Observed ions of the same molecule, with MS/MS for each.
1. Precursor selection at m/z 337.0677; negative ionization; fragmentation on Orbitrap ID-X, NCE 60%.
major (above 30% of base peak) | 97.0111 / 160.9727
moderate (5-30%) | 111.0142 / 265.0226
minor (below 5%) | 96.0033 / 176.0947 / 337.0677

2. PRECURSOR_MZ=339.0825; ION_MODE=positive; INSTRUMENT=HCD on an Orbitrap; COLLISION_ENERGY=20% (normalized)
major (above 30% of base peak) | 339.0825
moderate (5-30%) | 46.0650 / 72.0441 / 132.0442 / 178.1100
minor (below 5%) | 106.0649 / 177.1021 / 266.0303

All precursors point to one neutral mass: 338.0750 from 337.0677 as [M-H]-, 338.0752 from 339.0825 as [M+H]+.
Formula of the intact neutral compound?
C15H18N2O3S2
Peak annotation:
from the [M+H]+ precursor, 178.1100 C10H14N2O+, 177.1021 C10H13N2O+, 132.0442 C8H6NO+, 72.0441 C3H6NO+, 46.0650 C2H8N+
Enter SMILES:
Cc1ccc(S(=O)(=O)Nc2ccc(CC(=O)N(C)C)cc2)s1
